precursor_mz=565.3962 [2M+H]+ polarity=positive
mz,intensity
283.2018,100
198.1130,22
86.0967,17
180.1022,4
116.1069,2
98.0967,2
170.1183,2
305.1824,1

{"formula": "C15H26N2O3", "smiles": "CC(C)CN1CC(C(=O)N2CCCC(O)C2C)CC1=O", "instrument": "Bruker timsTOF Pro 2", "collision_energy": "20/40/60 eV combined", "ccs": "239.6"}
